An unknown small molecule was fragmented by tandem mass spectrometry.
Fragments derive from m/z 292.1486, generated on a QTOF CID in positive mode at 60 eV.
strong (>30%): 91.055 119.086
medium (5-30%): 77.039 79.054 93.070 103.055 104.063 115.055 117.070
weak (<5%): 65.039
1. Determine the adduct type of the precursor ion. [M+H]+
2. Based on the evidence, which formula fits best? C15H21N3OS
3. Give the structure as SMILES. CCCn1c(CO)nnc1SCc1ccc(C)c(C)c1
